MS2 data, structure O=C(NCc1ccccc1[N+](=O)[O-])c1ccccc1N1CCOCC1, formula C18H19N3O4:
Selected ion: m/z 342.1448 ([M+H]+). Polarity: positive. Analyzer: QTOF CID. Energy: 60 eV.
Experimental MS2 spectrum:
77.039 56 C6H5+
91.054 90 C7H7+
105.034 44 C7H5O+
115.055 59 C9H7+
117.058 100 C8H7N+
118.065 46 C8H8N+
132.081 52 C9H10N+
144.081 57 C10H10N+
CCS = 176.2
